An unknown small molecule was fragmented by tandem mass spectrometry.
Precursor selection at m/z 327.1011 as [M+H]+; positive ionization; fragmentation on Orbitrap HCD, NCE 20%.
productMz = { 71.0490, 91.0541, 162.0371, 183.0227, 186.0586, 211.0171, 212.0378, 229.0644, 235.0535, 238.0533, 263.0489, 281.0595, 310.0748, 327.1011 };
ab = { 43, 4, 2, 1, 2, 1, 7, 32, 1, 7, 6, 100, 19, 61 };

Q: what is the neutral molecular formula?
C14H18N2O5S
Substructures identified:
ester; amide; thiophene
Proposed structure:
CCOC(=O)c1sc(NC(=O)C2CCCO2)c(C(N)=O)c1C
